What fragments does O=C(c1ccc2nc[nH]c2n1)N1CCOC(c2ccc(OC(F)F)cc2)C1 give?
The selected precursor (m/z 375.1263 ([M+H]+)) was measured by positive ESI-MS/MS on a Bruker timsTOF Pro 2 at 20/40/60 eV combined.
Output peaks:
- strong (>30%): 118.0407; 375.1267; 189.0778
- medium (5-30%): 146.0371; 212.0889; 164.0464; 145.0552; 136.0516
